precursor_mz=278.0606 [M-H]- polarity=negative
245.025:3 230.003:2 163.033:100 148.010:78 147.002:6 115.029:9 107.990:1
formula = C12H13N3O3S
fragments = 163.033 C8H7N2S-, 148.010 C7H4N2S-, 147.002 C7H3N2S-
smiles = c1(-c2nn(C)cc2C(=O)NC(C)C(=O)O)cccs1
instrument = Bruker timsTOF Pro 2
collision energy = 40 eV
ccs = 174.5
